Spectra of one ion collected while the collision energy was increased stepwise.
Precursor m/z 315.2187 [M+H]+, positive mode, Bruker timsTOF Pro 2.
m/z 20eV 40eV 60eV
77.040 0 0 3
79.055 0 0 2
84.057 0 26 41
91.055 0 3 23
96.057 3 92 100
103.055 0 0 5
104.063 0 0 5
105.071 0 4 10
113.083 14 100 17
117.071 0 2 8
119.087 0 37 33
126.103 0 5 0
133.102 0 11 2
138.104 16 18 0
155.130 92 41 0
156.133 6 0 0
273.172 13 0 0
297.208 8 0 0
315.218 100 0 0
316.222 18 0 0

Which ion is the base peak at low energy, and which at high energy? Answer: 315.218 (C18H27N4O+) and 96.057 (C4H6N3+), respectively.
Fragment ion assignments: 273.172 C15H21N4O+, 155.130 C7H15N4+, 138.104 C7H12N3+, 133.102 C10H13+, 119.087 C9H11+, 113.083 C4H9N4+, 96.057 C4H6N3+, 91.055 C7H7+. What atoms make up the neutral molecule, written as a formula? C18H26N4O. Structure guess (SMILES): C(CC(=O)NCCc1nncn1C(C)C)c1ccc(CC)cc1.
